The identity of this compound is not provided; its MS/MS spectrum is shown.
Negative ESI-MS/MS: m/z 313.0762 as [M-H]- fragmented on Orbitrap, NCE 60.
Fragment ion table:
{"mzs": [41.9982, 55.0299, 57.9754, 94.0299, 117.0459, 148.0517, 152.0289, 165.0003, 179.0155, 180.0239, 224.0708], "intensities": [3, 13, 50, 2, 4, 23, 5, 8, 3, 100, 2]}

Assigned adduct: [M-H]-. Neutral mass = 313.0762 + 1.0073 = 314.0835 Da.
30 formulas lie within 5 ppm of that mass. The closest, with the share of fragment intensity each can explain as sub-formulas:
C15H14N4O2S -0.9 ppm, 100%
C10H15ClN8S +1.9 ppm, 97%
C10H14F4N4OS +3.3 ppm, 100%
C9H20Cl2N6S -4.0 ppm, 93%
C12H15FN4O3S -4.5 ppm, 99%
Fragment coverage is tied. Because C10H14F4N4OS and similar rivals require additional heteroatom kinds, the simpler C15H14N4O2S is chosen (-0.9 ppm; RDBE 11).
Assign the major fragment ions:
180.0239 C7H6N3OS-, loss of C8H7NO
165.0003 C6H3N3OS-, loss of C9H10NO
152.0289 C6H6N3S-, loss of C9H7NO2
148.0517 C7H6N3O-, loss of C8H7NOS
57.9754 CNS-, loss of C14H13N3O2
Product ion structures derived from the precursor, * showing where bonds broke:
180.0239 *Sc1nnc(-c2ccco2)n1C
165.0003 *Sc1nnc(-c2ccco2)n1*
148.0517 *c1nnc(-c2ccco2)n1C
The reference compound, Cn1c(SCC(=O)Nc2ccccc2)nnc1-c1ccco1, has the formula C15H14N4O2S.
